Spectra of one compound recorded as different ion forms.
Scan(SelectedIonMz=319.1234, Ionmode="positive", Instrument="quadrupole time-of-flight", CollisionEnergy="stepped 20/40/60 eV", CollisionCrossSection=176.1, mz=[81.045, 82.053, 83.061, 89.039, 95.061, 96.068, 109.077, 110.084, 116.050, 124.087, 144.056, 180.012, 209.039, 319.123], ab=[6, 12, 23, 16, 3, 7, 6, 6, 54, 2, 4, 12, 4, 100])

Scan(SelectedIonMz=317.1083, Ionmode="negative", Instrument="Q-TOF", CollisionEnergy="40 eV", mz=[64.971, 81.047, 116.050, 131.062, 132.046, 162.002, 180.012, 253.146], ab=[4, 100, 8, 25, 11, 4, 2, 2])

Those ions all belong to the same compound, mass 318.1161 from 319.1234 as [M+H]+; 318.1156 from 317.1083 as [M-H]-.
1. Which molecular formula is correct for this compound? C15H18N4O2S
2. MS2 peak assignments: from the [M-H]- precursor, 162.002 C8H4NOS-, 116.050 C8H6N-, 81.047 C4H5N2-, 64.971 HO2S-
3. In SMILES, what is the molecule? c1cn(CCCNS(=O)(=O)c2ccc(C#N)cc2C)c(C)n1
